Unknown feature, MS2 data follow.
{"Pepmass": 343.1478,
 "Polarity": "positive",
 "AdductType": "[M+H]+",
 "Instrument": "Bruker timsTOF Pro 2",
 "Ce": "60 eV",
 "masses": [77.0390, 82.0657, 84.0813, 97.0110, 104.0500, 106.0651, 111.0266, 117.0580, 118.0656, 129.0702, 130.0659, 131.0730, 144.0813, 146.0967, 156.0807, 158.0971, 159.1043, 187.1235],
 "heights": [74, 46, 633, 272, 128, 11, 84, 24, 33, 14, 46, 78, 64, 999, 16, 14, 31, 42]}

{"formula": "C19H22N2O2S", "smiles": "CN(C(=O)CCc1ccsc1)C1CCCN(c2ccccc2)C1=O"}
